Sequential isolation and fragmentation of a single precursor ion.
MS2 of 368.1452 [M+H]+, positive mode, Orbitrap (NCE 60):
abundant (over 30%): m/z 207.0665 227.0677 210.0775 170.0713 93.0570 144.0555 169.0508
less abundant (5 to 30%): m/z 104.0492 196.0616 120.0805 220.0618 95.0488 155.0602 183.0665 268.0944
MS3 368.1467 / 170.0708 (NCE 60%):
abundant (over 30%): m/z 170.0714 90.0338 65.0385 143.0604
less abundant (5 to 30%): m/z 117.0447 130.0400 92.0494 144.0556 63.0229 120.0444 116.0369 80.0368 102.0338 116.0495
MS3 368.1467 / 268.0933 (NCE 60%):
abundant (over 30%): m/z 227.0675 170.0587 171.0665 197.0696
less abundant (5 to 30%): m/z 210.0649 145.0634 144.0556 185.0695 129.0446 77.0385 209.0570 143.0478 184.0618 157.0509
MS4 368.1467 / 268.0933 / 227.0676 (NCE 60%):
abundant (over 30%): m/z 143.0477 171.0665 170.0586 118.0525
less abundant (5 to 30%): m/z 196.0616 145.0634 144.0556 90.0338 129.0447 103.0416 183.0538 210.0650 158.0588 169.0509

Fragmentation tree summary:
C17H18N7O3+, minus C5H8O2 gives C12H10N7O+, minus C2H3N gives C10H7N6O+
Question: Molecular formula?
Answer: C17H17N7O3
Question: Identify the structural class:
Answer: Organonitrogen compounds / Amines
Question: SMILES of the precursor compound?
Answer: CCOC(=O)Cc1nnc2c(N(CC)c3ccccc3)nc3nonc3n12
